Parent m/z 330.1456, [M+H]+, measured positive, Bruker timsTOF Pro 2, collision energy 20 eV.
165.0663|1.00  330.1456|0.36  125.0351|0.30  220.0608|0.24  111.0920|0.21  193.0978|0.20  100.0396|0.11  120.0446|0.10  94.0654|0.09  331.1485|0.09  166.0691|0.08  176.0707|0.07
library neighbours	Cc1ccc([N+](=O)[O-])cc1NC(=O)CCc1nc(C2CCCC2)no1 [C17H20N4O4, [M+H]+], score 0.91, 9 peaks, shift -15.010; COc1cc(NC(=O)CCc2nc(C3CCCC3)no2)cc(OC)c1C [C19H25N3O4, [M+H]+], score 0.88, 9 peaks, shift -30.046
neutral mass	329.1376
formula	C17H19N3O4
name	4-[3-(3-cyclopentyl-1,2,4-oxadiazol-5-yl)propanamido]benzoic acid
smiles	C1CCCC1c1noc(CCC(=O)Nc2ccc(C(=O)O)cc2)n1
